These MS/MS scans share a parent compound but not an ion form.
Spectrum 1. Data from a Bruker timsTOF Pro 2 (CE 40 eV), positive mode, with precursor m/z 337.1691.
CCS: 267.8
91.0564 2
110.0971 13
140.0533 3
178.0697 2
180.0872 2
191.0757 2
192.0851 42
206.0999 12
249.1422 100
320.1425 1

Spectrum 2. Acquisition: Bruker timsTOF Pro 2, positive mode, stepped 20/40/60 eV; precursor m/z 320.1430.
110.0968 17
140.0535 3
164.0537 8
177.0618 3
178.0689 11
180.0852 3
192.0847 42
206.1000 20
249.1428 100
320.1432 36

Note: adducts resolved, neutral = 336.1618 from 337.1691 as [M+H]+; 336.1623 from 320.1430 as [M+H-NH3]+.
{"formula": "C16H24N4O2S", "fragments": "from the [M+H]+ precursor, 249.1422 C14H21N2S+; 206.0999 C12H16NS+; 192.0851 C11H14NS+; 110.0971 C7H12N+", "smiles": "CC(C(=O)NC(N)=O)N1CCC(c2nc3c(s2)CCCC3)CC1"}
